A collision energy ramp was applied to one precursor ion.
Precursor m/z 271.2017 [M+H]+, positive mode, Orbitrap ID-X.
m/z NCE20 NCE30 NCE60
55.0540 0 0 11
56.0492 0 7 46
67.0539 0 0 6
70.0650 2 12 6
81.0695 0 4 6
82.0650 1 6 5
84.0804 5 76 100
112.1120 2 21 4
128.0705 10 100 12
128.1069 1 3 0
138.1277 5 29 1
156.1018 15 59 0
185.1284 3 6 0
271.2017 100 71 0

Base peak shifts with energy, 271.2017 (C14H27N2O3+) first, then 84.0804 (C5H10N+) at the top of the ramp.
FRAGMENTS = 156.1018 C8H14NO2+, 138.1277 C9H16N+, 128.0705 C6H10NO2+, 112.1120 C7H14N+, 84.0804 C5H10N+, 70.0650 C4H8N+, 56.0492 C3H6N+, 55.0540 C4H7+
FORMULA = C14H26N2O3
SMILES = CCOC(=O)N1CCC(NCC2CCCC2O)CC1
